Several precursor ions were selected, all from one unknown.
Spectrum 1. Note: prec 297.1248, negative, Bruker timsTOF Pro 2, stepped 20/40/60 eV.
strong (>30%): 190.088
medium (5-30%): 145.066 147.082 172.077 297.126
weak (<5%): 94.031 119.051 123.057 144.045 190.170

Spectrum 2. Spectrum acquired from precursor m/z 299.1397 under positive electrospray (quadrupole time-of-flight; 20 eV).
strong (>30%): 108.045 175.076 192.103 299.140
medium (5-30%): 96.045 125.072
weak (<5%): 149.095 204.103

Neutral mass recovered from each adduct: 298.1321 from 297.1248 as [M-H]-; 298.1324 from 299.1397 as [M+H]+.
- Empirical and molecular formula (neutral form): C17H18N2O3
- Identify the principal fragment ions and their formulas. from the [M+H]+ precursor, 192.103 C11H14NO2+; 175.076 C11H11O2+; 125.072 C6H9N2O+; 108.045 C6H6NO+; 96.045 C5H6NO+
- SMILES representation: c12c(ccc(C(=O)NCc3ccc(O)nc3)c1O)CCCC2
